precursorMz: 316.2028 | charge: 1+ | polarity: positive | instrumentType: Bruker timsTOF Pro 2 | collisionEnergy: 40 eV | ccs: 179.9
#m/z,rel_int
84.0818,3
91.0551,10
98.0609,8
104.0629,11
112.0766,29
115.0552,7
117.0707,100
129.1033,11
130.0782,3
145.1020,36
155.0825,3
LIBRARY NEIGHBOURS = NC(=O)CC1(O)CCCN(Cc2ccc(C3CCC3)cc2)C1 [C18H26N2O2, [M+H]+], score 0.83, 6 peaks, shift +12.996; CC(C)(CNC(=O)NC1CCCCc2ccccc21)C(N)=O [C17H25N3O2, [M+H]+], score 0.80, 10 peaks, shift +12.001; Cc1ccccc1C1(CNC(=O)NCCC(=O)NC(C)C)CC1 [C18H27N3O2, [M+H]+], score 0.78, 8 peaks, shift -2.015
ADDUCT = [M+H]+
CANDIDATE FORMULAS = C15H26FN3O3 (-0.9 ppm), C18H25N3O2 (+2.7 ppm), C8H26FN9OS (-3.1 ppm), C12H27F2N3O4 (-4.6 ppm), C15H29ClF3N (+4.6 ppm); 18 CHNOPSFCl formulas within 10 ppm
FORMULA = C18H25N3O2
FRAGMENTS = 145.1020 C11H13+, 117.0707 C9H9+, 112.0766 C6H10NO+
RDBE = 8
SMILES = O=C(NCc1ccc(C2CCC2)cc1)NC1CCC(=O)N(C)C1
NAME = 1-[(4-cyclobutylphenyl)methyl]-3-(1-methyl-6-oxopiperidin-3-yl)urea
